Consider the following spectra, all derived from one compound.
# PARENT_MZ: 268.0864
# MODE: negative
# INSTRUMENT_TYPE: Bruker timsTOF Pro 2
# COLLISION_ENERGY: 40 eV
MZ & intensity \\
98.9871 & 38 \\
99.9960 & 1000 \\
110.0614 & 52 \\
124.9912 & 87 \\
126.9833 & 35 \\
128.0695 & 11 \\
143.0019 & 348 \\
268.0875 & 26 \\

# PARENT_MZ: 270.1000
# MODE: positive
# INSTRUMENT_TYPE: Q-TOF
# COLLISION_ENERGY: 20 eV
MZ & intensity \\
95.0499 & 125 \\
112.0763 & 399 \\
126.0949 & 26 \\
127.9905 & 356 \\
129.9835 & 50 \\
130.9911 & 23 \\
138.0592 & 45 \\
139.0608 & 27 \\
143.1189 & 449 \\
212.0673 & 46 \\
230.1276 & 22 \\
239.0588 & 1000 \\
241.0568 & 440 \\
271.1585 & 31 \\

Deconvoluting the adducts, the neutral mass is 269.0937 from 268.0864 as [M-H]-; 269.0927 from 270.1000 as [M+H]+.
{"formula": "C12H16ClN3O2", "fragments": "from the [M-H]- precursor, 143.0019 C5H4ClN2O-; 124.9912 C5H2ClN2-; 110.0614 C6H8NO-; 99.9960 C4H3ClN-; 98.9871 C4H2ClN-", "smiles": "CNC(=O)C1CCCC1NC(=O)c1cc(Cl)c[nH]1"}
